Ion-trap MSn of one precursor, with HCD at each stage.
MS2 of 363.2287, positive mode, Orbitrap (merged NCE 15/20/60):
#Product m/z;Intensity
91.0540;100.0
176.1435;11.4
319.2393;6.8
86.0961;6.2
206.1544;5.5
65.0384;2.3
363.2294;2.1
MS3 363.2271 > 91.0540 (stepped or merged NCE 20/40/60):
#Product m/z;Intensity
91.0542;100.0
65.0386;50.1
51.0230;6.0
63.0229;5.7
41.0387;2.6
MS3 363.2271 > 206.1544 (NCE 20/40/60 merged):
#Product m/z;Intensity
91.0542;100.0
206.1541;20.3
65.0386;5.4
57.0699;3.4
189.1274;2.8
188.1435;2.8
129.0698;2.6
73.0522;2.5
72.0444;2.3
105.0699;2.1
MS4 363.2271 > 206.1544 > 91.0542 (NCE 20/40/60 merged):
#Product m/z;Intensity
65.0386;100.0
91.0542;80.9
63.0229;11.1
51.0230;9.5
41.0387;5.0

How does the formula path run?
C20H31N2O4+ -(C13H24N2O4)-> C7H7+
C20H31N2O4+ -(C7H11NO3)-> C13H20NO+ -(C6H13NO)-> C7H7+
Q: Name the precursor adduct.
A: [M+H]+
Q: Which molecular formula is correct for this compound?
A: C20H30N2O4
Q: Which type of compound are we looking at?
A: Benzenoids > Benzene and substituted derivatives
Q: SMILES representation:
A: O=CC(CCCC)NC(=O)C(CC(C)C)NC(=O)OCc1ccccc1
Q: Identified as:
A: calpeptin
